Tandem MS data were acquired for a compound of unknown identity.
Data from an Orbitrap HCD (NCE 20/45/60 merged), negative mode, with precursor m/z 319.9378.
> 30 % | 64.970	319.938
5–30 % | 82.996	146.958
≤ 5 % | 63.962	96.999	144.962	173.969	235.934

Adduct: [M-H]-
Formula: C11H9Cl2NO2S2
Groups: sulfonamide; benzene ring; thiophene; aryl chloride
Smiles: O=S(=O)(NCc1ccc(Cl)cc1Cl)c1cccs1
